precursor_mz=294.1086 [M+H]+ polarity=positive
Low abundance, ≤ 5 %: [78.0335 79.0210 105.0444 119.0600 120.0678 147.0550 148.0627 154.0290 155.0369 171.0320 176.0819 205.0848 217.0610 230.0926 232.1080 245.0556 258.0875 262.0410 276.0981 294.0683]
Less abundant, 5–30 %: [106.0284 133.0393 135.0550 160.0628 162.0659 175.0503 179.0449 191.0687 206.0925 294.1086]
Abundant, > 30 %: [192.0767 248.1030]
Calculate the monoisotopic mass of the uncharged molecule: 293.1012
Deduce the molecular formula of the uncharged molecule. C13H15N3O5
Which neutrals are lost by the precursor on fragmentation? CH2O2 (formic acid (or H2O + CO)) to 248.1030
Enter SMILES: Cc1cc(C(=O)NCC(C)(O)C(=O)O)c2c(C)noc2n1
MS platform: Orbitrap ID-X
Which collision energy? stepped or merged NCE 20/30/60
